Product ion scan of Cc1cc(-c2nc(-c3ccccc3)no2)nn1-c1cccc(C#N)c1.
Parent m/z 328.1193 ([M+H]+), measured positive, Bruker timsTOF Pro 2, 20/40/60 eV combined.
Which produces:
210.0670 ... 1.00 | 167.0483 ... 0.14 | 155.0608 ... 0.07 | 114.0344 ... 0.06 | 141.0451 ... 0.05 | 128.0500 ... 0.04 | 228.0773 ... 0.03 | 102.0346 ... 0.03 | 140.0376 ... 0.02
